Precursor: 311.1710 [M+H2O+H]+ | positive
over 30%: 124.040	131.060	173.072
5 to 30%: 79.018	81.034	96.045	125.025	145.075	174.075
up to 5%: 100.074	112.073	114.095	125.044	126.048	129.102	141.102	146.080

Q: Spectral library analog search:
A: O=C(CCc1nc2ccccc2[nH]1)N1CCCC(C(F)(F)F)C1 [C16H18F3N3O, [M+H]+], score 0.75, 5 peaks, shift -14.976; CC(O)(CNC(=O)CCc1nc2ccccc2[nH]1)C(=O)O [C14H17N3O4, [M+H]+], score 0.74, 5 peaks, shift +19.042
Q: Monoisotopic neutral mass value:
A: 292.1535
Q: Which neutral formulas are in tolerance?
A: C14H20N4O3 (-1.3 ppm), C9H21ClN8O (+1.6 ppm), C14H23ClF2N2 (+4.7 ppm); 16 CHNOPSFCl formulas within 10 ppm
Q: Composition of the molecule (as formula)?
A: C14H20N4O3
Q: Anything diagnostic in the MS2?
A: 100.074 = methylene-morpholinium
Q: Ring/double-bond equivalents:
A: 7
Q: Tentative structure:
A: C(C1CN(C)CCO1)N(CC(N)=O)Cc1ccc(C#N)o1
Q: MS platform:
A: Bruker timsTOF Pro 2
Q: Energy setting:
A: 40 eV
Q: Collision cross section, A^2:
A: 165.3
